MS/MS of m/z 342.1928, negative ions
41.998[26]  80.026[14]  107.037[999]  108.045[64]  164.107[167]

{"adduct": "[M-H]-", "candidate_formulas": "C10H29N7O4S (-0.3 ppm), C13H26ClN9 (+0.3 ppm), C18H25N5O2 (-2.2 ppm); 16 CHNOPSFCl formulas within 5 ppm", "formula": "C18H25N5O2", "fragments": "164.107 C10H14NO-, 108.045 C6H6NO-", "smiles": "c1(NC(=O)NC2CCc3nc(C)nn3C2)cccc(OCC(C)C)c1", "instrument": "Orbitrap ID-X", "collision_energy": "60% (normalized)"}
